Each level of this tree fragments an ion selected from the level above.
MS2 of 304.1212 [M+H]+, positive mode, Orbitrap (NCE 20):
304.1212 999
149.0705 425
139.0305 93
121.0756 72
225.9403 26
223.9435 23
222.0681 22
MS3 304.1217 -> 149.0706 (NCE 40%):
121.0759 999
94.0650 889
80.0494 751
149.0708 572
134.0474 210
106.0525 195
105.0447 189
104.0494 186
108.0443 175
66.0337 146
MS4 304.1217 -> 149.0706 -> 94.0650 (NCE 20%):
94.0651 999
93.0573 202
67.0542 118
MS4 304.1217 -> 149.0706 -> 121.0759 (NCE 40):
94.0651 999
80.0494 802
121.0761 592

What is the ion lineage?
C16H19ClN3O+ -(C8H10ClN)-> C8H9N2O+ -(C2HNO)-> C6H8N+
C16H19ClN3O+ -(C8H10ClN)-> C8H9N2O+ -(CO)-> C7H9N2+
Best-fit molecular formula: C16H18ClN3O. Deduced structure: Cn1cc(C2CC2C(=O)NCCc2ccc(Cl)cc2)cn1.
